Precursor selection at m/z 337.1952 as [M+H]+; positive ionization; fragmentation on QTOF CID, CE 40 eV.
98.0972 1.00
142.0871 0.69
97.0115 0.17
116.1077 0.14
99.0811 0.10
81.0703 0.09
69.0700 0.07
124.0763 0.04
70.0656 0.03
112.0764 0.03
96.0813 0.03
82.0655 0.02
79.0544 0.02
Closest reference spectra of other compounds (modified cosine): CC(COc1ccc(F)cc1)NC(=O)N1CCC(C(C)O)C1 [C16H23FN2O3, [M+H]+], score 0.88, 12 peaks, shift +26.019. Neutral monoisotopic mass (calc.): 336.1871. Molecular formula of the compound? C18H28N2O2S. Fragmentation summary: 142.0871 C7H12NO2+, 116.1077 C6H14NO+, 99.0811 C6H11O+, 98.0972 C6H12N+, 97.0115 C5H5S+. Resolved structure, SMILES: CC(O)C1CCN(C(=O)NCC2(c3cccs3)CCCCC2)C1.
